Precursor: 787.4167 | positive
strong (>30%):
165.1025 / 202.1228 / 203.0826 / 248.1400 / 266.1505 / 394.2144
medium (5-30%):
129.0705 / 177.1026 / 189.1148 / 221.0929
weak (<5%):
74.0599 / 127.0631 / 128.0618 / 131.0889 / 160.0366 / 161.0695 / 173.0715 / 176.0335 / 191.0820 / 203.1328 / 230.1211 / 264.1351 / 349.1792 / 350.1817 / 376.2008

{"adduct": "[2M+H]+", "formula": "C23H27N3O3", "fragments": "394.2144 C23H28N3O3+, 266.1505 C13H20N3O3+, 248.1400 C13H18N3O2+, 202.1228 C13H16NO+, 165.1025 C9H13N2O+", "groups": "amide; tertiary amine; benzene ring; morpholine", "smiles": "c1ccc(NC(=O)CN2CCOC3(CCc4ccccc43)C2)cc1C(=O)N(C)C", "instrument": "Bruker timsTOF Pro 2", "collision_energy": "60 eV", "ccs": "279.9"}
